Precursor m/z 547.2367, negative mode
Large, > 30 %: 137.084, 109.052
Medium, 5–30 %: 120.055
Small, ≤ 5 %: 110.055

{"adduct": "[2M-H]-", "neutral_mass": "274.1230", "formula": "C14H15FN4O", "precursor_ion": "C28H29F2N8O2-", "fragments": "137.084 C6H9N4-; 120.055 C6H6N3-; 109.052 C4H5N4-", "groups": "amide; benzene ring; aryl fluoride", "smiles": "O=C(Cc1ccc(F)cc1)NC1(c2nnc[nH]2)CCC1", "instrument": "Bruker timsTOF Pro 2", "collision_energy": "60 eV", "ccs": "224.3"}
